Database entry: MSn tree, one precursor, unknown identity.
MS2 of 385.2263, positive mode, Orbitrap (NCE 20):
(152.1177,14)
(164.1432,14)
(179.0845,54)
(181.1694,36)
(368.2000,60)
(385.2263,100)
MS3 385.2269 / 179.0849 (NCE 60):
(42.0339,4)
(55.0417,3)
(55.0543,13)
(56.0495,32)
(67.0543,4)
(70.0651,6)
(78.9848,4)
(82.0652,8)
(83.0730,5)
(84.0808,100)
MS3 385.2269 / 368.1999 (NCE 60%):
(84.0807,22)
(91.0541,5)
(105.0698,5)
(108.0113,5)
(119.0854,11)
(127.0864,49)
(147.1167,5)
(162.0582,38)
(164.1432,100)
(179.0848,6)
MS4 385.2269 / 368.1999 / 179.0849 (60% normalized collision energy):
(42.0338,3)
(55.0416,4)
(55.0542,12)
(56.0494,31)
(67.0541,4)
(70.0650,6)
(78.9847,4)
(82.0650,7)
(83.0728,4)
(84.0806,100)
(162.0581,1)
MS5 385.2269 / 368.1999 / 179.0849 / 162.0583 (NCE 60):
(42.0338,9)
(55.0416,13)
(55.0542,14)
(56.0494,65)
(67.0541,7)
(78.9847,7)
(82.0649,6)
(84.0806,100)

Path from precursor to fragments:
C18H33N4O3S+, minus C12H18N2O gives C6H15N2O2S+
C18H33N4O3S+, minus H3N gives C18H30N3O3S+, minus C12H15NO gives C6H15N2O2S+, minus H3N gives C6H12NO2S+
What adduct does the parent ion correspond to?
[M+H]+
Molecular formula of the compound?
C18H32N4O3S
Best-matching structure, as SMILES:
CS(=O)(=O)N1CCCC1CNC(=O)NCC1(N)C2CC3CC(C2)CC1C3
